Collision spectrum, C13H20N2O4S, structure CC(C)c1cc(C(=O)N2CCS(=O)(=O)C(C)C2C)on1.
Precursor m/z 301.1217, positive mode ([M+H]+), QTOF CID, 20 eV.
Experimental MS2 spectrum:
114.0017 <2> = C4H4NOS+ / 138.0557 <36> = C7H8NO2+ / 139.0510 <9> = C6H7N2O2+ / 146.0643 <3> = C6H12NOS+ / 147.0483 <6> = C6H11O2S+ / 164.0748 <10> = C6H14NO2S+ / 167.0822 <36> = C8H11N2O2+ / 181.0979 <29> = C9H13N2O2+ / 187.0174 <2> / 188.0015 <3> / 203.0124 <3> = C6H7N2O4S+ / 205.0285 <3> / 229.0650 <52> = C9H13N2O3S+ / 231.0808 <8> = C9H15N2O3S+ / 245.0595 <22> = C9H13N2O4S+ / 247.0753 <18> = C9H15N2O4S+ / 259.0754 <11> = C10H15N2O4S+ / 283.1119 <5> = C13H19N2O3S+ / 301.1222 <100> = C13H21N2O4S+
CCS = 172.8
